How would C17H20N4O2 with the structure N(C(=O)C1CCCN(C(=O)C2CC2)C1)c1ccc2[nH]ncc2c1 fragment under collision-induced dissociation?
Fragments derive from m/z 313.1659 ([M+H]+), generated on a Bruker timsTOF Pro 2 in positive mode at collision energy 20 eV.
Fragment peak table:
Major: [180.103 313.166]
Moderate: [84.082 112.076 152.108 227.130 245.140 295.156]
Collision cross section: 178.6
